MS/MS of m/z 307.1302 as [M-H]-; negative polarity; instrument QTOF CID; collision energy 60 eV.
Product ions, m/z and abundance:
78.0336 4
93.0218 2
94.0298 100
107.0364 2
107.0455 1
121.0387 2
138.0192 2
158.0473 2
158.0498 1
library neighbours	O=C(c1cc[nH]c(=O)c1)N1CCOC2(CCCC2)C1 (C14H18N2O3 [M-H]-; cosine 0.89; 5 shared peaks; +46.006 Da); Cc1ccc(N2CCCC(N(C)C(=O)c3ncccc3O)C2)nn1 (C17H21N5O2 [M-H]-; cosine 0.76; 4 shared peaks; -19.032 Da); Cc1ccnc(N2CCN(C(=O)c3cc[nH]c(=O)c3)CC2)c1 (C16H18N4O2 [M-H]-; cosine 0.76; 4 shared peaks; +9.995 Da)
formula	C15H20N2O5
fragments	94.0298 C5H4NO-; 78.0336 C5H4N-
smiles	CC(C)Oc1cccnc1C(=O)N1CCOC(CC(=O)O)C1
